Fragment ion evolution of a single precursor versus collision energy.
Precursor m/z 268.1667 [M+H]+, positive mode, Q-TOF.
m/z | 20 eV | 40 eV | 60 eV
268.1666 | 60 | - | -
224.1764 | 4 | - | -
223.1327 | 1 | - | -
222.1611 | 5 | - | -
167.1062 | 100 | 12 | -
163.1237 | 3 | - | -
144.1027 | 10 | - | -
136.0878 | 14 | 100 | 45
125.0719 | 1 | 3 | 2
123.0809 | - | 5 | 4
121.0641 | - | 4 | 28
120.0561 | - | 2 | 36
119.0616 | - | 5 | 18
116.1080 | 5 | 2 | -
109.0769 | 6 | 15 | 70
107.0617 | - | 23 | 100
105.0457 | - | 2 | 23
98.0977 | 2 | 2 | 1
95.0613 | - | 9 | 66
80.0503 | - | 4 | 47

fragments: 136.0878 C7H10N3+, 121.0641 C8H9O+, 120.0561 C6H6N3+, 119.0616 C7H7N2+, 109.0769 C6H9N2+, 107.0617 C6H7N2+, 105.0457 C6H5N2+, 95.0613 C5H7N2+
formula: C13H21N3O3
smiles: CCCC(C(=O)O)N1CCOC(c2cnn(C)c2)C1
name: 2-[2-(1-methyl-1H-pyrazol-4-yl)morpholin-4-yl]pentanoic acid
